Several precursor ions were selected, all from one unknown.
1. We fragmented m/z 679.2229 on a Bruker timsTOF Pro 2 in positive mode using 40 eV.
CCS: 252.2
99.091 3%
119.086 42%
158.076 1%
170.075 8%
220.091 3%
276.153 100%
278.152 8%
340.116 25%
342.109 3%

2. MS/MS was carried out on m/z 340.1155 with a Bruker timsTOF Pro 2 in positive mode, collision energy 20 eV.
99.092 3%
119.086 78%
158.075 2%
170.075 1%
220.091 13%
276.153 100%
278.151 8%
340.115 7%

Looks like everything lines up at 339.1078 from 679.2229 as [2M+H]+, 339.1082 from 340.1155 as [M+H]+ neutral.
- Chemical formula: C15H21N3O2S2
- Identify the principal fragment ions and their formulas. from the [2M+H]+ precursor, 119.086 C9H11+
- Inferred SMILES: Cc1cccc(C)c1CS(=O)(=O)c1nnc(NCC(C)C)s1
